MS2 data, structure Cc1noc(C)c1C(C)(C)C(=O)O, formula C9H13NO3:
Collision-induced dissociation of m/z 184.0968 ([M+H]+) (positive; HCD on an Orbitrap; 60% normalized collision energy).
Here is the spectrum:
42.0336 23
43.0176 100 C2H3O+
55.0539 9 C4H7+
79.0538 11
80.0490 8 C5H6N+
81.0569 13
82.0647 19
83.0487 4
95.0487 5
96.0803 12 C6H10N+
124.0752 13 C7H10NO+
